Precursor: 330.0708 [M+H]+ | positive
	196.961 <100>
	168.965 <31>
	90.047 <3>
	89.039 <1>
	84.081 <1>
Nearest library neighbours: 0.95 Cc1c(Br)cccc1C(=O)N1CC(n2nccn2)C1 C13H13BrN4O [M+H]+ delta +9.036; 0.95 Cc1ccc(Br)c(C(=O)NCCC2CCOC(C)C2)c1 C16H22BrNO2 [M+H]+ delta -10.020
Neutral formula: C14H20BrNO3
Which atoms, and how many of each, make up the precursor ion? C14H21BrNO3+
RDBE: 5
Assigned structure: Cc1cc(C(=O)NCC(C)(O)CCOC)ccc1Br
Which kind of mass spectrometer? Bruker timsTOF Pro 2
CE: 40 eV
Collision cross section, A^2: 170.1
